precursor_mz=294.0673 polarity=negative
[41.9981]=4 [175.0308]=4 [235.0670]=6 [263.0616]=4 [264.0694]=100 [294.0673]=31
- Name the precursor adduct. [M-H]-
- Which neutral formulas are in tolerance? C6H16F3N5OS2 (-0.9 ppm), C13H14ClF4N (-1.7 ppm), C16H10FN3O2 (-3.8 ppm), C10H18ClN3O3S (-3.9 ppm); 22 CHNOPSFCl formulas within 5 ppm
- Formula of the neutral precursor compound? C16H10FN3O2
- Formula, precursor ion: C16H9FN3O2-
- Major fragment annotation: 264.0694 C16H9FN2O-, 263.0616 C16H8FN2O-, 235.0670 C15H8FN2-
- Please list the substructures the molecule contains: benzene ring, indole, aryl fluoride
- SMILES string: c1cc(F)cc2c(-c3[nH]c4ccccc4c3N=O)c(O)[nH]c12
- Any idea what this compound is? 5'-fluoroindirubinoxime
- MS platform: Orbitrap ID-X
- CE: merged NCE 20/30/60
